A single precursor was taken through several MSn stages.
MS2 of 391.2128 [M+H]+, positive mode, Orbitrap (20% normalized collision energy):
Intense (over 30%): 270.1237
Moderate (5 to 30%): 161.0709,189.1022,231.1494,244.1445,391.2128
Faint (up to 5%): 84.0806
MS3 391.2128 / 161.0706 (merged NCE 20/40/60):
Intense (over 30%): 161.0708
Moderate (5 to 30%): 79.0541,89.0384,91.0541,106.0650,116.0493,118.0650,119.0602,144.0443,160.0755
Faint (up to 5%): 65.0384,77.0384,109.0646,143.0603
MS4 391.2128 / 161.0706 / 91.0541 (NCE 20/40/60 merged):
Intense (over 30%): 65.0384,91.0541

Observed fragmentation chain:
C23H27N4O2+, minus C14H18N2O gives C9H9N2O+, minus C2H2N2O gives C7H7+
formula	C23H26N4O2
smiles	Cc1cc(C)cc(NC(=O)N2CCC(n3cnc4ccc(C)cc4c3=O)CC2)c1
name	N-(3,5-DIMETHYLPHENYL)-4-(6-METHYL-4-OXO-3,4-DIHYDROQUINAZOLIN-3-YL)PIPERIDINE-1-CARBOXAMIDE
